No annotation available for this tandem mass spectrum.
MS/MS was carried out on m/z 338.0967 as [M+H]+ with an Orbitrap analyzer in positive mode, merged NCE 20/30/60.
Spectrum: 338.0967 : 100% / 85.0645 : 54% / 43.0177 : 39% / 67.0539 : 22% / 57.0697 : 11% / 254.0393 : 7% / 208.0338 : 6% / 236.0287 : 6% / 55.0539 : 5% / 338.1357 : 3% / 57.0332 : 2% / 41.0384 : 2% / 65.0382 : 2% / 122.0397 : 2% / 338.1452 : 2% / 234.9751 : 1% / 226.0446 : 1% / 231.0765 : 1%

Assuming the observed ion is [M+H]+, M is 338.0967 - 1.0073 = 337.0894 Da.
Of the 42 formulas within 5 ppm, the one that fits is C15H16FN3O3S (-0.6 ppm, RDBE 9).
Working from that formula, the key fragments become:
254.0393 C10H9FN3O2S+, loss of C5H8O
85.0645 C5H9O+, loss of C10H8FN3O2S
67.0539 C5H7+, loss of C10H10FN3O3S
57.0697 C4H9+, loss of C11H8FN3O3S; butyl cation
43.0177 C2H3O+, loss of C13H14FN3O2S
Substructures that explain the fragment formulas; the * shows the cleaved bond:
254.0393 *n1c(SCC(=O)O)nnc1-c1ccc(F)cc1
85.0645 *CC1CCCO1
The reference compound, O=C(O)CSc1nnc(-c2ccc(F)cc2)n1CC1CCCO1, has the formula C15H16FN3O3S.
